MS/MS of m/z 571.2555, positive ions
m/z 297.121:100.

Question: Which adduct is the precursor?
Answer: [2M+Na]+
Question: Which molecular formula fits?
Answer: C15H18N2O3
Question: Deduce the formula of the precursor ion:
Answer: C30H36N4NaO6+
Question: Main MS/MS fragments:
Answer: 297.121 C15H18N2NaO3+
Question: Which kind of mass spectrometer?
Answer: Bruker timsTOF Pro 2
Question: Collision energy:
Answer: 20 eV
Question: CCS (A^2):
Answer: 232.2
